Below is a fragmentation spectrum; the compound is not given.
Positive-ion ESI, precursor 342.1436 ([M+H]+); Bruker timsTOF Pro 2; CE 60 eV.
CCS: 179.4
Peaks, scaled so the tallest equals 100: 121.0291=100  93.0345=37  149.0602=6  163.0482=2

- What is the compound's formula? C16H18F3N3O2
- Any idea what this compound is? 4-ethoxy-N-methyl-N-{[1-(2,2,2-trifluoroethyl)-1H-imidazol-2-yl]methyl}benzamide
- Give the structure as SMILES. CCOc1ccc(C(=O)N(C)Cc2nccn2CC(F)(F)F)cc1
